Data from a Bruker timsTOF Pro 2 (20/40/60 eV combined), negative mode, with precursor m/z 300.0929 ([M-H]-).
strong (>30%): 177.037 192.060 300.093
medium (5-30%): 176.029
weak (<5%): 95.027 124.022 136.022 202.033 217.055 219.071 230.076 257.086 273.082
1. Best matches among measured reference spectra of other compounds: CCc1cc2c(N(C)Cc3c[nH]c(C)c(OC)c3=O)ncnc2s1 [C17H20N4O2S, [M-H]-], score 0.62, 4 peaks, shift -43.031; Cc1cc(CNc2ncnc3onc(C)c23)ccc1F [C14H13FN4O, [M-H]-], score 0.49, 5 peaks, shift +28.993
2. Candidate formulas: C9H18F2N3O4P (-0.4 ppm), C14H15N5OS (+1.5 ppm), C13H19NO5S (+5.9 ppm), C10H21ClFN3O2S (-8.4 ppm); 36 CHNOPSFCl formulas within 10 ppm
3. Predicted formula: C14H15N5OS
4. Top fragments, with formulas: 192.060 C9H10N3S-; 176.029 C8H6N3S-
5. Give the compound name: 6-[({6-ethyl-2-methylthieno[2,3-d]pyrimidin-4-yl}amino)methyl]-2,3-dihydropyridazin-3-one
6. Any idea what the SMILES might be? CCc1cc2c(NCc3ccc(=O)[nH]n3)nc(C)nc2s1
